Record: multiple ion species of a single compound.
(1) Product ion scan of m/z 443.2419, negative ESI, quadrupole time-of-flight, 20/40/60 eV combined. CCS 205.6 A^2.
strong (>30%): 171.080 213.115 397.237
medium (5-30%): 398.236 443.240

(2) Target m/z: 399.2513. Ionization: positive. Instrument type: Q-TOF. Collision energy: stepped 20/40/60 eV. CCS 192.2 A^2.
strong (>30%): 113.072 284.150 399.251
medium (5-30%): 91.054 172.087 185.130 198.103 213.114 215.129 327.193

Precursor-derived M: 398.2437 from 443.2419 as [M+HCOO]-, 398.2440 from 399.2513 as [M+H]+.
{"formula": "C21H30N6O2", "fragments": "from the [M+HCOO]- precursor, 397.237 C21H29N6O2-, 213.115 C12H13N4-", "name": "3-benzyl-N-[2-(3,3-dimethylmorpholin-4-yl)ethyl]-5H,6H,7H,8H-[1,2,4]triazolo[4,3-a]pyrazine-7-carboxamide", "smiles": "CC1(C)COCCN1CCNC(=O)N1CCn2c(Cc3ccccc3)nnc2C1"}
